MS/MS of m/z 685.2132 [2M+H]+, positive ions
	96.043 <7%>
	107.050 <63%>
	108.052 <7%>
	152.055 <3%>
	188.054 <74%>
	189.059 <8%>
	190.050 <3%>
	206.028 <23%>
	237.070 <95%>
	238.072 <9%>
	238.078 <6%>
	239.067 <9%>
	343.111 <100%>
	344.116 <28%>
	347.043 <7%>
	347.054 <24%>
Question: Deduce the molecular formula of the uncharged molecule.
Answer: C18H18N2O3S
Question: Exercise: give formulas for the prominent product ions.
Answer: 343.111 C18H19N2O3S+, 206.028 C10H8NO2S+, 107.050 C7H7O+
Question: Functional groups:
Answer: amide, lactam, phenol, thioether, benzene ring
Question: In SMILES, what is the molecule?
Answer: CC1Sc2ccc(C(=O)N(C)Cc3ccc(O)cc3)cc2NC1=O
Question: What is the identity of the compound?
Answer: N-[(4-hydroxyphenyl)methyl]-N,2-dimethyl-3-oxo-3,4-dihydro-2H-1,4-benzothiazine-6-carboxamide
Question: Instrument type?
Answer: Bruker timsTOF Pro 2
Question: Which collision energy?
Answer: 20/40/60 eV combined
Question: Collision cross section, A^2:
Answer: 249.9
